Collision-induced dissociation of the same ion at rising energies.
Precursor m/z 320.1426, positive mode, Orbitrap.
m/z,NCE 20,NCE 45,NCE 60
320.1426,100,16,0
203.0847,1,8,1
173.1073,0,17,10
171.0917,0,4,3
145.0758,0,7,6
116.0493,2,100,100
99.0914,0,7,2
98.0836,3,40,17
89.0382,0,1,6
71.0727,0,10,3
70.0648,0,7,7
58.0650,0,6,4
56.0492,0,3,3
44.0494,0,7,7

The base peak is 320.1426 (C16H22N3O2S+) when the collision energy is low and 116.0493 (C8H6N+) when it is high.
What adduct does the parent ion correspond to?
[M+H]+
Which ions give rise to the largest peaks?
173.1073 C11H13N2+, 116.0493 C8H6N+, 98.0836 C5H10N2+, 71.0727 C4H9N+
Best-fit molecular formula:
C16H21N3O2S
Structure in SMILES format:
N#Cc1cccc(CN2CCCN(S(=O)(=O)C3CC3)CC2)c1
Title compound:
3-{[4-(cyclopropanesulfonyl)-1,4-diazepan-1-yl]methyl}benzonitrile
